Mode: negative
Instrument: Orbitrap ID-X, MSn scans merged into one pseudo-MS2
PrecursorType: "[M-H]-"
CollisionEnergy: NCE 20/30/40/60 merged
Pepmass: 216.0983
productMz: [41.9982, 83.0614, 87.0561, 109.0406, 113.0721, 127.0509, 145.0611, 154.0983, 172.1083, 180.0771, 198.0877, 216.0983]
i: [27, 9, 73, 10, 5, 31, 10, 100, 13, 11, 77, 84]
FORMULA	C8H15N3O4
NEUTRAL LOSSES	H2O (water) to 198.0877, C5H7NO3 (pyroglutamic acid) to 87.0561
RDBE	3
SMILES	CC(N)C(=O)NC(CCC(N)=O)C(=O)O
NAME	l-Alanyl-l-glutamine
